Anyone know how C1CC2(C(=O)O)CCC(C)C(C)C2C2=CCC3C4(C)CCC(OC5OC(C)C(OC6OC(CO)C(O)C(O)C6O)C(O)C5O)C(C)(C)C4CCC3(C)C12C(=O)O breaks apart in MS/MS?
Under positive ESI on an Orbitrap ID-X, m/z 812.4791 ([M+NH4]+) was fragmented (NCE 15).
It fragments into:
strong (>30%): 469.3321 [C30H45O4+] 423.3267 [C29H43O2+] 309.1186 [C12H21O9+] 273.0973 [C12H17O7+] 237.0759 [C12H13O5+] 129.0544 [C6H9O3+] 111.0438 [C6H7O2+]
medium (5-30%): 255.0867 [C12H15O6+]
